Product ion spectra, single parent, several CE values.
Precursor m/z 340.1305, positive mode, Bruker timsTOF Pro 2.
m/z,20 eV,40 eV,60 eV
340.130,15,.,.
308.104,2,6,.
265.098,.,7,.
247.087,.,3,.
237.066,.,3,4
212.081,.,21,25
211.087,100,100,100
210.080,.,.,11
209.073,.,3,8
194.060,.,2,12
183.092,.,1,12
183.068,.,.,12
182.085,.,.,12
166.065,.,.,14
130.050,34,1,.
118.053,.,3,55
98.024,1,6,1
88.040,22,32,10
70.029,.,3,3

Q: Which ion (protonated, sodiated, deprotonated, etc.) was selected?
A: [M+H]+
Q: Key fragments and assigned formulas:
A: 211.087 C13H11N2O+, 210.080 C13H10N2O+, 194.060 C13H8NO+, 183.092 C12H11N2+, 182.085 C12H10N2+, 166.065 C12H8N+, 130.050 C5H8NO3+, 88.040 C3H6NO2+
Q: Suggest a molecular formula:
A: C18H17N3O4
Q: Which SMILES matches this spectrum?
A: COC(=O)NCCC(=O)Nc1ccc(-c2nc3ccccc3o2)cc1
